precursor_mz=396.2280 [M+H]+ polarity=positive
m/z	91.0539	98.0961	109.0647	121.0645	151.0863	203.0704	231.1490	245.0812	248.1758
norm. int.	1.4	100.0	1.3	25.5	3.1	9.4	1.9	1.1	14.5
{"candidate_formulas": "C15H30F5N3O3 (0.0 ppm), C23H29N3O3 (-0.4 ppm), C10H28F3N9O4 (-2.3 ppm), C16H35ClN5O2P (-2.4 ppm), C16H26FN9O2 (+3.5 ppm); 25 CHNOPSFCl formulas within 5 ppm", "formula": "C23H29N3O3", "rdbe": "11", "groups": "amide, methoxy, benzene ring, piperidine", "smiles": "COc1ccccc1CC(=O)N1CCC(Cn2nc3c(cc2=O)CCCC3)CC1", "instrument": "Orbitrap ID-X", "collision_energy": "NCE 45"}
